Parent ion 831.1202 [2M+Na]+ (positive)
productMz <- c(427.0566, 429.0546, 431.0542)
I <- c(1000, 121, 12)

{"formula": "C19H17FN2O3S2", "instrument": "Bruker timsTOF Pro 2", "collision_energy": "40 eV", "ccs": "285.2"}
